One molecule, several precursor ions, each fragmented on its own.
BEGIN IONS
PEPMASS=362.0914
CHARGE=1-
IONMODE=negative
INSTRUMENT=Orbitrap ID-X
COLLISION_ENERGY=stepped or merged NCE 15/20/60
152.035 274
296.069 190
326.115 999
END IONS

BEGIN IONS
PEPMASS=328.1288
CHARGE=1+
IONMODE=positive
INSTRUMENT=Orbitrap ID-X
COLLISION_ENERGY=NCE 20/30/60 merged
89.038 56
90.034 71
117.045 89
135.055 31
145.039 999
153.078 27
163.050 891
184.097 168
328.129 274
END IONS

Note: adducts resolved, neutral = 327.1220 from 362.0914 as [M+Cl]-; 327.1215 from 328.1288 as [M+H]+.
1. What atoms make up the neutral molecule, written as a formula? C17H17N3O4
2. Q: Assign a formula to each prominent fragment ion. from the [M+Cl]- precursor, 326.115 C17H16N3O4-
3. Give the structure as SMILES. COc1cc(NC(=O)c2n[nH]c3ccccc23)cc(OC)c1OC
